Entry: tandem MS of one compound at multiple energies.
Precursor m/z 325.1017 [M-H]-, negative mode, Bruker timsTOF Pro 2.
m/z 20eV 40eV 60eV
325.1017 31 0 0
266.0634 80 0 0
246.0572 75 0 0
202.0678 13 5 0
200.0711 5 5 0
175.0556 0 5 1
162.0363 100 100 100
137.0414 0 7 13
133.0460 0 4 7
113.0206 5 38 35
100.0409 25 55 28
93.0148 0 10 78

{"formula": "C15H16F2N2O4", "name": "1-[3-(2,6-difluorophenyl)-3-acetamidopropanamido]cyclopropane-1-carboxylic acid", "smiles": "CC(=O)NC(CC(=O)NC1(C(=O)O)CC1)c1c(F)cccc1F"}
